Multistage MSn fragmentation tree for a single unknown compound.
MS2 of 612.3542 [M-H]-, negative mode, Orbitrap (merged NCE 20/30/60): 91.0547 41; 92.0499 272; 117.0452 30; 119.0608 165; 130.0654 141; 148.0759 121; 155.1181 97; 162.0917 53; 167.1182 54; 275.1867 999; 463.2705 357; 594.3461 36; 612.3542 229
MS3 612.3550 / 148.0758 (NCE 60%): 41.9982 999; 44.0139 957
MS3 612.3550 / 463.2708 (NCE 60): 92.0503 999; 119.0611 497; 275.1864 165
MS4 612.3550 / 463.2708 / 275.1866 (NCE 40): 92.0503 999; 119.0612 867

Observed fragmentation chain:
C36H46N5O4-, minus C27H36N4O3 gives C9H10NO-
C36H46N5O4-, minus C9H11NO gives C27H35N4O3-, minus C12H12O2 gives C15H23N4O-
formula	C36H47N5O4
class	Carboxylic acids and derivatives / Amino acids, peptides, and analogues
smiles	CC(C)(C)NC(=O)C1CN(Cc2cccnc2)CCN1CC(O)CC(Cc1ccccc1)C(=O)NC1c2ccccc2CC1O
name	indinavir
